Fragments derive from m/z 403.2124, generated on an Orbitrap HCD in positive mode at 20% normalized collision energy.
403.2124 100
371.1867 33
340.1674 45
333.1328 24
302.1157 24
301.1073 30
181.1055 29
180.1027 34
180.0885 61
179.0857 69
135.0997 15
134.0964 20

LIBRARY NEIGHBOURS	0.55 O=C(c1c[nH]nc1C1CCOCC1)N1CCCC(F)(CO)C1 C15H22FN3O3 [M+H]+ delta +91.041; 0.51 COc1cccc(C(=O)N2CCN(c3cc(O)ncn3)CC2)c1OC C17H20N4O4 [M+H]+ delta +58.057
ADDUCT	[M+H]+
FORMULA	C23H30O6
PRECURSOR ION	C23H31O6+
FRAGMENTS	371.1867 C22H27O5+, 340.1674 C21H24O4+, 333.1328 C18H21O6+, 302.1157 C17H18O5+, 301.1073 C17H17O5+
NEUTRAL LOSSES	CH4O (methanol) to 371.1867
CLASS	Hydrolyzable tannins
NAME	Schisanhenol
SMILES	COc1c(OC)cc2c(c1O)-c1c(cc(OC)c(OC)c1OC)CC(C)C(C)C2
MAIN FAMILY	Schisandraceae
